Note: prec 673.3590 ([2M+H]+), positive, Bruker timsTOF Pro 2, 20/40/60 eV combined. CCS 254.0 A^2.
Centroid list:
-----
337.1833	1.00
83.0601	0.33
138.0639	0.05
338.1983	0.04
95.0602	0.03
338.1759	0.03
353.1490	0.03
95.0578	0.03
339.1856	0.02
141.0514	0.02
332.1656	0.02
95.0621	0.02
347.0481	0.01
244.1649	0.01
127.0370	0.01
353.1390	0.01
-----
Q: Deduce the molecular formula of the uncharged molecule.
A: C17H22F2N4O
Q: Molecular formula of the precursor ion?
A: C34H45F4N8O2+
Q: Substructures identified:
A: urea; benzene ring; pyrazole; aryl fluoride
Q: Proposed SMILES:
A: Cn1cc(CNC(=O)NC(c2ccc(F)cc2F)C(C)(C)C)cn1
